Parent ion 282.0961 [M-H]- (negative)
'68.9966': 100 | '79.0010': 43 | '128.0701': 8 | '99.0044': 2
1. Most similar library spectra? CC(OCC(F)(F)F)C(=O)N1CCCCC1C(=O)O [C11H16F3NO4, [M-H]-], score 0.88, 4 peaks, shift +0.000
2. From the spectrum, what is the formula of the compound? C11H16F3NO4
3. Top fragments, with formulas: 128.0701 C4H9F3N-; 79.0010 C2HF2O-; 68.9966 CF3-
4. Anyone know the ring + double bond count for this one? 3
5. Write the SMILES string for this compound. CC1(C(=O)O)CCN(C(=O)CCOCC(F)(F)F)C1
6. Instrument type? Bruker timsTOF Pro 2
7. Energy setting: 60 eV
8. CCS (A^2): 159.9
